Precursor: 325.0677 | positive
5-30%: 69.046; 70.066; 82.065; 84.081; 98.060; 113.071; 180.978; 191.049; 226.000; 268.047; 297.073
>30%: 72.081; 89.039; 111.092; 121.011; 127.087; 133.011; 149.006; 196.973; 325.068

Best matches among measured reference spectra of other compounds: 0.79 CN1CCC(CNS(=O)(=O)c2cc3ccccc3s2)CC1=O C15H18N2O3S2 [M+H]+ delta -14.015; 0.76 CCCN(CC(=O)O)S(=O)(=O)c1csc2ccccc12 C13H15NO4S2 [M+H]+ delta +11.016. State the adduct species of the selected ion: [M+H]+. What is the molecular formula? C14H16N2O3S2. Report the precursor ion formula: C14H17N2O3S2+. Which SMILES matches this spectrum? c1cccc2c(S(=O)(=O)N3CC(=O)NCC3(C)C)csc12. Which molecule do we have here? 4-(1-benzothiophene-3-sulfonyl)-5,5-dimethylpiperazin-2-one. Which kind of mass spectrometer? Bruker timsTOF Pro 2. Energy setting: stepped 20/40/60 eV. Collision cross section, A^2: 172.6.
